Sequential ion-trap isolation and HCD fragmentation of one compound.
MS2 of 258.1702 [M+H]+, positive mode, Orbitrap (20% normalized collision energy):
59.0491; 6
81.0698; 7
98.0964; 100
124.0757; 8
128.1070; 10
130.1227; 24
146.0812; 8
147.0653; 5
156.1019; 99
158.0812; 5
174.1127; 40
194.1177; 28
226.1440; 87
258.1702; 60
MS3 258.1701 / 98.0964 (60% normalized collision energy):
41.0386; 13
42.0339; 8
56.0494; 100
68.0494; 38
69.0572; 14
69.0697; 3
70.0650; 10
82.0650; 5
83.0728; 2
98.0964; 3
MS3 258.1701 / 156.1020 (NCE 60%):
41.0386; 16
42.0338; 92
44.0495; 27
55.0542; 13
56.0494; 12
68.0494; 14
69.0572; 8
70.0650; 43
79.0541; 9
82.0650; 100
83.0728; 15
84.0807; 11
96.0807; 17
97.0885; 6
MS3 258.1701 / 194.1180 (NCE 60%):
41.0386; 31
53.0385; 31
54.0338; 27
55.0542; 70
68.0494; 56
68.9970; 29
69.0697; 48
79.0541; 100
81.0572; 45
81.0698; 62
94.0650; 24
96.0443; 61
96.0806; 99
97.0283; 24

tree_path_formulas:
C13H24NO4+, minus C7H12O4 gives C6H12N+
C13H24NO4+, minus C5H10O2 gives C8H14NO2+
C13H24NO4+, minus C2H8O2 gives C11H16NO2+
1. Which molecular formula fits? C13H23NO4
2. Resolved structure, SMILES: CCC(C(=O)OC)C(=O)N1CCC(C)C(OC)C1
